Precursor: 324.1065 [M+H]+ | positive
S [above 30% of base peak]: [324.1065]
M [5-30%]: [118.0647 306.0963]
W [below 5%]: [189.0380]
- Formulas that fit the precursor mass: C14H12F3N5O (-0.5 ppm), C14H20F3NS2 (+0.9 ppm), C16H16ClF2N3 (-2.7 ppm), C11H19ClFN5OS (+2.9 ppm); 27 CHNOPSFCl formulas within 5 ppm
- Formula: C14H12F3N5O
- Identify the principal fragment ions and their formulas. 306.0963 C14H11F3N5+; 118.0647 C8H8N+
- What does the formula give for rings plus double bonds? 10
- functional_groups: alcohol; benzene ring; trifluoromethyl
- Please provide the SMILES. c1ccccc1C(O)CNc1ccc2nnc(C(F)(F)F)n2n1
- MS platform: Orbitrap ID-X
- Energy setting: 20% (normalized)
